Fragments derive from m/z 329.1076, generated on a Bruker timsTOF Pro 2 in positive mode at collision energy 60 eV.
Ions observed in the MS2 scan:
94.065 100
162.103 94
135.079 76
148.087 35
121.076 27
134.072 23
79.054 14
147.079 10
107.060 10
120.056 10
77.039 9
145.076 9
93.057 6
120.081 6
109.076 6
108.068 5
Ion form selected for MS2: [M+H]+. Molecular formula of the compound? C16H16N4O2S. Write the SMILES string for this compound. c1cc(C#N)ccc1S(=O)(=O)Nc1nc(C)c2c(n1)CCCC2.
